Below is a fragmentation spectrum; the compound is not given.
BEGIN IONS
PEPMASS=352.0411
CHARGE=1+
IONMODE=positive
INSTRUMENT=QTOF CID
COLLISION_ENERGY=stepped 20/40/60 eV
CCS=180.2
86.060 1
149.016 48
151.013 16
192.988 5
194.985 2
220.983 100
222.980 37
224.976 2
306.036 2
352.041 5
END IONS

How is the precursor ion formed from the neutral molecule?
[M+H]+
What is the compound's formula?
C16H14ClNO4S
Output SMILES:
O=C(O)C1CN(C(=O)c2ccc(-c3ccc(Cl)cc3)s2)CCO1
